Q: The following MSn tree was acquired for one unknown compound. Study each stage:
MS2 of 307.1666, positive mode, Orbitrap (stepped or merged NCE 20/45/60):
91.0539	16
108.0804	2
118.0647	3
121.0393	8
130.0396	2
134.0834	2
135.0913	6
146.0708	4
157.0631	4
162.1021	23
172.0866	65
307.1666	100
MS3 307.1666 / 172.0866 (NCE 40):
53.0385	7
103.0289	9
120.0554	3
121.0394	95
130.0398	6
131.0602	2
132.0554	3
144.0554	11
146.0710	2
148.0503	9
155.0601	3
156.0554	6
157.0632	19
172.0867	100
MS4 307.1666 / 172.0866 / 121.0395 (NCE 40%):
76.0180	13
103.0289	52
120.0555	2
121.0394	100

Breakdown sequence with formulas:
C17H19N6+, minus C7H9N3 gives C10H10N3+
adduct	[M+H]+
formula	C17H18N6
name	2-[4-(6-Cyclopropylpyrimidin-4-yl)piperazin-1-yl]pyridine-4-carbonitrile
smiles	N#Cc1ccnc(N2CCN(c3cc(C4CC4)ncn3)CC2)c1
